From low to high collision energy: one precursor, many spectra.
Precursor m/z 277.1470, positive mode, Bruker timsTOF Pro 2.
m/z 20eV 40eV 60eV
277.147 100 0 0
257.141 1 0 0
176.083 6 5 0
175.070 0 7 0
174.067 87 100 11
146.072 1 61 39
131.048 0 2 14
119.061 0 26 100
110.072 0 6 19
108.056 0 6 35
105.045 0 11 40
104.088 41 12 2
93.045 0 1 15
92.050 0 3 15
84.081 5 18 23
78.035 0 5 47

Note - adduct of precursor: [M+H]+. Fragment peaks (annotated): 174.067 C9H8N3O+, 146.072 C8H8N3+, 104.088 C5H11FN+, 92.050 C6H6N+, 84.081 C5H10N+. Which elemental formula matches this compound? C14H17FN4O. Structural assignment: Cc1cc2ncc(C(=O)N3CCC(C)(F)C3)c(C)n2n1.
